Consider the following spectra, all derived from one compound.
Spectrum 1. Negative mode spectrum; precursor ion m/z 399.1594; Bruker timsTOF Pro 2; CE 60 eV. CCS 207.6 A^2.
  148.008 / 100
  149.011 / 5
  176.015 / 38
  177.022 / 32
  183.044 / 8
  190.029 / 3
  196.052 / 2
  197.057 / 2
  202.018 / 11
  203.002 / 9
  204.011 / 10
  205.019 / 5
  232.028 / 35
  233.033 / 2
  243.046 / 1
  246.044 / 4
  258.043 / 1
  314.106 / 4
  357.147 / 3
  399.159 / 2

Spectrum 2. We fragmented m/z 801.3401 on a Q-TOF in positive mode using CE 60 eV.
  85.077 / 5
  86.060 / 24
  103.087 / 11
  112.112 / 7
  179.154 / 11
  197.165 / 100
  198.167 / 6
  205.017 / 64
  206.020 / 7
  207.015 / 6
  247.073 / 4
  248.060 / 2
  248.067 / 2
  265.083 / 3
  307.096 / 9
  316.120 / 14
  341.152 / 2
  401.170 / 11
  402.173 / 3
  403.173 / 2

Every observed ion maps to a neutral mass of 400.1667 from 399.1594 as [M-H]-; 400.1664 from 801.3401 as [2M+H]+.
1. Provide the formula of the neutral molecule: C21H25ClN4O2
2. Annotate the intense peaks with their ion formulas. from the [M-H]- precursor, 232.028 C11H7ClN3O-; 205.019 C10H6ClN2O-; 203.002 C10H4ClN2O-; 202.018 C10H5ClN3-; 177.022 C9H6ClN2-
3. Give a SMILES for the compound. C1CCCCC12CN(C(=O)c1c[nH]nc1-c1cccc(Cl)c1)CCN2C(C)=O
